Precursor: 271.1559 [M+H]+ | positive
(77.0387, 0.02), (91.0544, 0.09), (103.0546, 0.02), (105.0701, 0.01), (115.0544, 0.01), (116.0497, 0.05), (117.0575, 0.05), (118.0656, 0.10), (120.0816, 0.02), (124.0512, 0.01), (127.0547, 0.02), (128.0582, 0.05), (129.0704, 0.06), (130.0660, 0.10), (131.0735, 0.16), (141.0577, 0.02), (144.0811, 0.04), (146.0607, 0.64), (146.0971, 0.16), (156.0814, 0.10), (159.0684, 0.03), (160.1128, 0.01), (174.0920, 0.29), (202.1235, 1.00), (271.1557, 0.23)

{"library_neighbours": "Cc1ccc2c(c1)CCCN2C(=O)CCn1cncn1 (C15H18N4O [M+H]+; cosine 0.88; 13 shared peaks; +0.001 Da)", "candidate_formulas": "C15H18N4O (+2.1 ppm), C12H19FN4O2 (-2.1 ppm), C10H18F4N4 (+6.9 ppm), C8H15FN10 (+7.8 ppm), C11H24ClFN2O2 (-8.9 ppm); 15 CHNOPSFCl formulas within 10 ppm", "formula": "C15H18N4O", "precursor_ion": "C15H19N4O+", "groups": "amide; benzene ring", "smiles": "C(=O)(CCn1cncn1)N1CCCc2cccc(C)c21", "instrument": "Bruker timsTOF Pro 2", "collision_energy": "stepped 20/40/60 eV", "ccs": "166.9"}
